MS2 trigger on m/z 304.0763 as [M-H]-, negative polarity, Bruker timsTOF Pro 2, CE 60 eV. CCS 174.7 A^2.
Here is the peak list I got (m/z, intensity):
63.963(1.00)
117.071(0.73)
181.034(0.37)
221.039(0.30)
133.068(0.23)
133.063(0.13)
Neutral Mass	305.0834
Precursor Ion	C14H14N3O3S-
Fragments	181.034 C9H9O2S-, 117.071 C9H9-, 63.963 O2S-
Formula	C14H15N3O3S
Rdbe	9
Groups	aniline nitrogen; sulfonamide; benzene ring
Smiles	C1Cc2ccc(S(=O)(=O)Nc3noc(C4CC4)n3)cc2C1
